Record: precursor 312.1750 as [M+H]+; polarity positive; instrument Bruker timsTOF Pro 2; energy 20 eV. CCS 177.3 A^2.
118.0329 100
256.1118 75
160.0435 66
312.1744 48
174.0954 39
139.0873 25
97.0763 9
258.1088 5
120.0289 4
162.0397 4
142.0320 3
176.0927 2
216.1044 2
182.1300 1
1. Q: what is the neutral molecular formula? C15H25N3O2S
2. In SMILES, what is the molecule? Cc1n[nH]c(C)c1C1COCCN1C(=O)CSC(C)(C)C
